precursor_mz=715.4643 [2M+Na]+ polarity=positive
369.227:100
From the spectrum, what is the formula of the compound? C19H30N4O2. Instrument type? Bruker timsTOF Pro 2. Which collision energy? 40 eV. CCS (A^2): 272.1.
